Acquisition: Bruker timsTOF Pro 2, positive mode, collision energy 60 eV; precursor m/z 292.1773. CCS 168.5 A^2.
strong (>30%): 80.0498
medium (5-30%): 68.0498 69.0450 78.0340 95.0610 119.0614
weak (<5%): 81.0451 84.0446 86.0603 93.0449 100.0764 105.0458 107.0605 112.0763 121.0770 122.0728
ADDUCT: [M+H]+
PRECURSOR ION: C14H22N5O2+
FRAGMENTS: 119.0614 C7H7N2+, 95.0610 C5H7N2+, 80.0498 C5H6N+, 69.0450 C3H5N2+, 68.0498 C4H6N+
FORMULA: C14H21N5O2
RDBE: 7
NAME: 5-{[(4R)-2-(1H-imidazol-2-yl)-4-methoxypyrrolidin-1-yl]methyl}-3-(propan-2-yl)-1,2,4-oxadiazole
SMILES: COC1CC(c2ncc[nH]2)N(Cc2nc(C(C)C)no2)C1
